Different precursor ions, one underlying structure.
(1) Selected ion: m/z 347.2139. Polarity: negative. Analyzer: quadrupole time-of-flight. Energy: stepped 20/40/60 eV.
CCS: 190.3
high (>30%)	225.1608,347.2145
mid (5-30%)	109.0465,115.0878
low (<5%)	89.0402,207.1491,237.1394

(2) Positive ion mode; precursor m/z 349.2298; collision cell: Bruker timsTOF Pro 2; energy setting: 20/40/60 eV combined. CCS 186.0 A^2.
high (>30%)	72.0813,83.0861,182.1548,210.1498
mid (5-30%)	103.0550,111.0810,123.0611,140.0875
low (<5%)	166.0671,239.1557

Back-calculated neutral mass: 348.2212 from 347.2139 as [M-H]-; 348.2225 from 349.2298 as [M+H]+.
FORMULA: C20H29FN2O2
FRAGMENTS: from the [M-H]- precursor, 225.1608 C12H21N2O2-, 115.0878 C5H11N2O-, 109.0465 C7H6F-
SMILES: CC(C)C(NC(=O)C1CCCCC1)C(=O)NCCc1cccc(F)c1
